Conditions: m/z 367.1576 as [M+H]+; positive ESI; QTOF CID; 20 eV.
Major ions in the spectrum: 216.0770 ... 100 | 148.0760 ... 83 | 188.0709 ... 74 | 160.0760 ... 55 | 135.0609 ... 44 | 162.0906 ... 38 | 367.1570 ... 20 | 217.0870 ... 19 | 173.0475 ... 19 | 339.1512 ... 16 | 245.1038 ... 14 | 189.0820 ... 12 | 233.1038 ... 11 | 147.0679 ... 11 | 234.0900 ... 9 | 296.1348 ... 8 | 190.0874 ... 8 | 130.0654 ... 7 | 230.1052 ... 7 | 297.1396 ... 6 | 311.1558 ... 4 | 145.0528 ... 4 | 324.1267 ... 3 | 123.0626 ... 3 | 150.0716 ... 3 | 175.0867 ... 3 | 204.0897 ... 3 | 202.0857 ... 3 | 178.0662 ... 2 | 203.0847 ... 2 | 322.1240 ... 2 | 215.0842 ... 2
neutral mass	366.1492
precursor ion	C20H20FN4O2+
fragments	245.1038 C12H13N4O2+, 233.1038 C11H13N4O2+, 217.0870 C11H10FN4+, 216.0770 C11H10N3O2+, 162.0906 C10H12NO+, 160.0760 C10H10NO+, 135.0609 C9H8F+, 130.0654 C9H8N+
formula	C20H19FN4O2
rdbe	13
groups	amide, methoxy, benzene ring, aryl fluoride
smiles	c1(C(=O)NC2CC2c2cccc(F)c2)nnn(-c2cccc(OC)c2)c1C
